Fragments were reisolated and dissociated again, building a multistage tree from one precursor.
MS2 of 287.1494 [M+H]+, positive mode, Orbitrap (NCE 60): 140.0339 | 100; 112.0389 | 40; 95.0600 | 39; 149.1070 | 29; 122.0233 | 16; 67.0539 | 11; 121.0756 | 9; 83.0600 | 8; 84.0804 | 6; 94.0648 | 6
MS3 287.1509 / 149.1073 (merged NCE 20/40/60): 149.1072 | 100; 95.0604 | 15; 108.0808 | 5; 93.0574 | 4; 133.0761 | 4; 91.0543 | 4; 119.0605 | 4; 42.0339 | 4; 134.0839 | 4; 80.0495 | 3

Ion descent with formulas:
C15H19N4O2+, minus C6H6N2O2 gives C9H13N2+
- What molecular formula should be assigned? C15H18N4O2
- Molecular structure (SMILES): Cn1nccc1C1CCCCN1C(=O)c1ccc[nH]c1=O
